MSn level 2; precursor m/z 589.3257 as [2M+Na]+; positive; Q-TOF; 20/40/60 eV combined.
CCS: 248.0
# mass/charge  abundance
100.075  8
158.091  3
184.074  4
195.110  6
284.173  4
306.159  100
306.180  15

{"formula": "C17H21N3O", "fragments": "184.074 C10H11NNaO+; 100.075 C5H10NO+", "rdbe": "9", "groups": "amide, primary amine, benzene ring, piperidine", "name": "1-(1-methyl-5-phenyl-1H-pyrrole-2-carbonyl)piperidin-3-amine", "smiles": "Cn1c(C(=O)N2CCCC(N)C2)ccc1-c1ccccc1"}
